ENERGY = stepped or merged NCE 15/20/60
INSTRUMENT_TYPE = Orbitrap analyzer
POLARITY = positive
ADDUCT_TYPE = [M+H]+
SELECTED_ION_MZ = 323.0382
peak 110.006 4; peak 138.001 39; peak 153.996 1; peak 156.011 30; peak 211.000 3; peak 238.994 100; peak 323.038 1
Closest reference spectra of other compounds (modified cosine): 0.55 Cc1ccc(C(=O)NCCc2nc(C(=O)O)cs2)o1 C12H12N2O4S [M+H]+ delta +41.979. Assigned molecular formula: C11H10N6O2S2. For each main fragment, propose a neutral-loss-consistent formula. 238.994 C9H7N2O2S2+. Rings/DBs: 10. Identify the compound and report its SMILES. Cn1c(SCC(=O)Nc2ncn[nH]2)nc2ccsc2c1=O.
